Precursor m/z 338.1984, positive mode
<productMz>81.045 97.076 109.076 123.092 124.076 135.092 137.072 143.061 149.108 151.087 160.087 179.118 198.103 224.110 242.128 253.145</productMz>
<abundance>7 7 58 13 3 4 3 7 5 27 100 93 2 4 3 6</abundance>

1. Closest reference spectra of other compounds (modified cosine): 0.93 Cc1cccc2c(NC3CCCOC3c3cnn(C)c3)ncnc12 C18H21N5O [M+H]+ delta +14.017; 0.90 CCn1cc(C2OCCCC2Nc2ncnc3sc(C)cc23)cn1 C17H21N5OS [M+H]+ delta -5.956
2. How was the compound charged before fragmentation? [M+H]+
3. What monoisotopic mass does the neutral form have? 337.1903
4. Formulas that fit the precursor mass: C19H23N5O (+2.6 ppm), C11H24F5N5O (+3.0 ppm), C14H23F4N5 (+6.4 ppm), C13H28ClN5O3 (+9.1 ppm); 22 CHNOPSFCl formulas within 10 ppm
5. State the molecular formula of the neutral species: C19H23N5O
6. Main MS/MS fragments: 179.118 C10H15N2O+, 160.087 C9H10N3+, 151.087 C8H11N2O+, 123.092 C7H11N2+, 109.076 C6H9N2+
7. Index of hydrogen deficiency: 11
8. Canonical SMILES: CCn1cc(C2OCCCC2Nc2ncnc3c(C)cccc23)cn1
9. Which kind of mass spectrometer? Bruker timsTOF Pro 2
10. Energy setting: 40 eV
11. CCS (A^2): 183.2
